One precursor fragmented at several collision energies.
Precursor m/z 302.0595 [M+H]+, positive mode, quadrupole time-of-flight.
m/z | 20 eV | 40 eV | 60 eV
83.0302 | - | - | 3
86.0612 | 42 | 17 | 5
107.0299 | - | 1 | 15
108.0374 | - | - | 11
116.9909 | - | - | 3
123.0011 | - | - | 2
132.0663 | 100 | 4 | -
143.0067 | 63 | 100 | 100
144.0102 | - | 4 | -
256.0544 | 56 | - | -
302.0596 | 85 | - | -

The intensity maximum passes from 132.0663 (C5H10NO3+) at low energy to 143.0067 (C7H5ClF+) at high energy.
{"formula": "C13H13ClFNO4", "smiles": "c1(F)cccc(Cl)c1CC(=O)N1CCOC(C(=O)O)C1"}
